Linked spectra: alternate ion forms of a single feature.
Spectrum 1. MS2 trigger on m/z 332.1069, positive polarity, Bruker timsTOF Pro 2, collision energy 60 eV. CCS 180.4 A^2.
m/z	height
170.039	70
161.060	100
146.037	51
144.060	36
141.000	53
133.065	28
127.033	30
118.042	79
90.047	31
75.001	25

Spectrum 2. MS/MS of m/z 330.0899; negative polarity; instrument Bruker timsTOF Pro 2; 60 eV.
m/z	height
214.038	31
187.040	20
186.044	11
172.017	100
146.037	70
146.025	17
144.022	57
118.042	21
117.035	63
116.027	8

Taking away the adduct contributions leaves 331.0996 from 332.1069 as [M+H]+; 331.0972 from 330.0899 as [M-H]-.
Q: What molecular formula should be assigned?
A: C16H17N3O3S
Q: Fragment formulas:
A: from the [M+H]+ precursor, 170.039 C6H8N3OS+; 161.060 C10H9O2+; 144.060 C5H10N3S+; 127.033 C5H7N2S+; 90.047 C7H6+
Q: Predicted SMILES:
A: CCCc1nnc(NC(=O)Cc2coc3ccc(OC)cc23)s1
